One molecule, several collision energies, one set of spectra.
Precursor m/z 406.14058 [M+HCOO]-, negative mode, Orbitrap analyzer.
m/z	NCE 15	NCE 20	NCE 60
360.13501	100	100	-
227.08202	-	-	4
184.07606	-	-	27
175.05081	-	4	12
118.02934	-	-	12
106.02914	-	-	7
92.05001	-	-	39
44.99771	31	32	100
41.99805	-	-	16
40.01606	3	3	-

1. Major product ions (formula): 360.13501 C21H18N3O3-; 184.07606 C12H10NO-; 175.05081 C9H7N2O2-; 118.02934 C7H4NO-; 92.05001 C6H6N-; 41.99805 CNO-
2. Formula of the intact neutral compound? C21H19N3O3
3. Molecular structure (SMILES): CNC(=O)c1cccc(NC(=O)c2nc(-c3ccccc3)oc2C2CC2)c1
